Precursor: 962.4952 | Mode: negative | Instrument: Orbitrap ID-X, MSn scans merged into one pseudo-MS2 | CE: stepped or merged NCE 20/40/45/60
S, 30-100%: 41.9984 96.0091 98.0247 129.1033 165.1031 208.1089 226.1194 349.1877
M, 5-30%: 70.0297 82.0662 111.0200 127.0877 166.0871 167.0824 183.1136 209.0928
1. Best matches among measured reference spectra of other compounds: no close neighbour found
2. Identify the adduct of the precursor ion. [M-H]-
3. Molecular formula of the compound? C43H69N11O14
4. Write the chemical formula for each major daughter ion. 226.1194 C10H16N3O3-, 208.1089 C10H14N3O2-, 41.9984 CNO-
5. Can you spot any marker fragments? 41.9984 = cyanate
6. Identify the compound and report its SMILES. CC(C)CC(NC(=O)C(CC(N)=O)NC(=O)C(CC(C)C)NC(=O)C(CC(N)=O)NC(=O)C(C)NC(=O)CNC(=O)C(CO)NC(=O)C(CC(C)C)NC(=O)C(N)Cc1ccc(O)cc1)C(=O)O
7. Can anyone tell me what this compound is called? Carcinoembryonic Antigen CEA
